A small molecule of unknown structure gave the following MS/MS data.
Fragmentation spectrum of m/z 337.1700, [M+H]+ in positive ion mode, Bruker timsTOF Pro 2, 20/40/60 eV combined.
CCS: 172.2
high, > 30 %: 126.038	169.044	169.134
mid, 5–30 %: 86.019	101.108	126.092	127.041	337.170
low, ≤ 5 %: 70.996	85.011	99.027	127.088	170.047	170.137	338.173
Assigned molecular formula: C16H24N4O2S. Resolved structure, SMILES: Cc1nc(CNC(=O)N2CCCN(C(=O)C3CC3)CC2)sc1C.
